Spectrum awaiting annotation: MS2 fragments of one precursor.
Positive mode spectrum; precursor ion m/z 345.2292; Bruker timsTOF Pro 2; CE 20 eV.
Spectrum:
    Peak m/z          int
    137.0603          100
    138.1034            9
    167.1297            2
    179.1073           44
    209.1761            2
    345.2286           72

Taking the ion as [M+H]+, the neutral mass is 345.2292 - 1.0073 = 344.2219 Da.
Searched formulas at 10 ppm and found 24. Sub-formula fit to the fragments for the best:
C12H28N10S 0.0 ppm, 100%
C19H28N4O2 +2.0 ppm, 100%
C14H29ClN8 +4.5 ppm, 100%
Both C19H28N4O2 and C12H28N10S annotate the same product ions, yet the formula is C19H28N4O2 (+2.0 ppm, RDBE 8).
Fragment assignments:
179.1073 C11H15O2+, loss of C8H14N4
138.1034 C7H12N3+, loss of C12H17NO2
137.0603 C8H9O2+, loss of C11H20N4
Fragment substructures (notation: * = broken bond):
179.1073 *Cc1ccc(OC(C)C)c(OC)c1
138.1034 *c1nnc2n1CCCCC2
137.0603 *Cc1ccc(O*)c(OC)c1
Hence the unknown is COc1cc(CNCc2nnc3n2CCCCC3)ccc1OC(C)C, corresponding to C19H28N4O2.
